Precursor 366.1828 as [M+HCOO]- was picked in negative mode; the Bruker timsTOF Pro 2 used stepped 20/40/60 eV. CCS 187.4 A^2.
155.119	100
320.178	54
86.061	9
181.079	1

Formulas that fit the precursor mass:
C17H24FN3O2 (-2.0 ppm), C10H24FN9S (-4.2 ppm), C15H23F4N3 (+5.6 ppm); 17 CHNOPSFCl formulas within 10 ppm
Write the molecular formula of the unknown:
C17H24FN3O2
What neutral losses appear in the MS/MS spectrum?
CH2O2 (formic acid from the adduct) to 320.178
Structure, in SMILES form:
CCNC(=O)C1CCCN(C(=O)NC(C)c2cccc(F)c2)C1
